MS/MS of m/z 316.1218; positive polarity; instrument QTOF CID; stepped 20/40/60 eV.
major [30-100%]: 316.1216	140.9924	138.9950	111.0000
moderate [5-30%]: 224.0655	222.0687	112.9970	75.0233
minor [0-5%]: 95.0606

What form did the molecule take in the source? [M+H]+
Write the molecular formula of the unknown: C17H18ClN3O
Candidate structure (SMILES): O=C(c1cccc(Cl)c1)N1CCC(Nc2cccnc2)CC1
